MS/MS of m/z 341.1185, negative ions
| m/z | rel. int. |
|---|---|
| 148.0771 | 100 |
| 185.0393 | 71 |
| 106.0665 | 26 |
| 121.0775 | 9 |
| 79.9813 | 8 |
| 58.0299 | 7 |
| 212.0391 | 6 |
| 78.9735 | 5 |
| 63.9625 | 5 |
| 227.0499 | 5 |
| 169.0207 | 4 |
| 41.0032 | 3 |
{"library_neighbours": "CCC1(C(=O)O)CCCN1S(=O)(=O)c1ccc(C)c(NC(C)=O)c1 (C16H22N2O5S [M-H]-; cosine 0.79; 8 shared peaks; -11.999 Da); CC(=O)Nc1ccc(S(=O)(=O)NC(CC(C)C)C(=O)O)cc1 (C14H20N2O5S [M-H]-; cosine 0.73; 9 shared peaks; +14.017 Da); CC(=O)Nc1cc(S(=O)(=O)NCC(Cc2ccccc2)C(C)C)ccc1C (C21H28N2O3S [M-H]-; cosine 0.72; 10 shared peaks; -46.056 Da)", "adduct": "[M-H]-", "formula": "C15H22N2O5S", "precursor_ion": "C15H21N2O5S-", "fragments": "212.0391 C9H10NO3S-; 185.0393 C7H9N2O2S-; 148.0771 C9H10NO-; 106.0665 C7H8N-; 79.9813 H2NO2S-; 78.9735 HNO2S-; 63.9625 O2S-; 58.0299 C2H4NO-", "smiles": "O=C(O)C(CC(C)C)NS(=O)(=O)c1ccc(C)c(NC(C)=O)c1", "name": "2-(3-acetamido-4-methylbenzenesulfonamido)-4-methylpentanoic acid", "instrument": "Orbitrap ID-X", "collision_energy": "60% (normalized)"}
